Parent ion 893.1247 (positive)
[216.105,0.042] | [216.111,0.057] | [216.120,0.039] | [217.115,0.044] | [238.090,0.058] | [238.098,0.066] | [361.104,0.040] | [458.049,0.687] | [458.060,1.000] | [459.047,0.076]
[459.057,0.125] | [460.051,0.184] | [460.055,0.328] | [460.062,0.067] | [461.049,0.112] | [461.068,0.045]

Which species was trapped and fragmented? [2M+Na]+
Monoisotopic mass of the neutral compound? 435.0656
Composition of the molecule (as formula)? C19H18ClN3O5S
Rings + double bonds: 12
What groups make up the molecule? carboxylic acid; sulfonamide; benzene ring; pyrazole; aryl chloride
What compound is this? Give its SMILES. c1cc(S(=O)(=O)N(C)c2c(C)n(C)n(-c3ccccc3)c2=O)cc(C(=O)O)c1Cl
Instrument: Bruker timsTOF Pro 2
Energy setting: 40 eV
Collision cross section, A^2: 272.1
